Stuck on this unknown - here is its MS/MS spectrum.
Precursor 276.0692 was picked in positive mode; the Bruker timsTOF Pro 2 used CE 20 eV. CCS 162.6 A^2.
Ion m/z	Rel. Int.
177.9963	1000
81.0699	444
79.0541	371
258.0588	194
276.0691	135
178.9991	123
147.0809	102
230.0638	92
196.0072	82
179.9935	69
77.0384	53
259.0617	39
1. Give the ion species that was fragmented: [M+H]+
2. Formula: C14H13NO3S
3. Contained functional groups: ester, furan, thiazole
4. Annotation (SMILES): O=C(OC1(C2CC2)CC1)c1csc(-c2ccco2)n1
